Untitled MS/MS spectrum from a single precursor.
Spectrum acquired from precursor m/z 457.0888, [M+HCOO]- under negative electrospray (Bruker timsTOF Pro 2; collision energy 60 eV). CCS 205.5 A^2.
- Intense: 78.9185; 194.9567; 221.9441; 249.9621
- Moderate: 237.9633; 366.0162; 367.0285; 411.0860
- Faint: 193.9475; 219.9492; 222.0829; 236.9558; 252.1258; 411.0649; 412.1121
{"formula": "C20H21BrN4O", "groups": "amide; tertiary amine; benzene ring; pyridine; aryl bromide", "smiles": "CN(C)C1(CNC(=O)c2c[nH]c3ncc(Br)cc23)Cc2ccccc2C1", "name": "5-bromo-N-{[2-(dimethylamino)-2,3-dihydro-1H-inden-2-yl]methyl}-1H-pyrrolo[2,3-b]pyridine-3-carboxamide"}
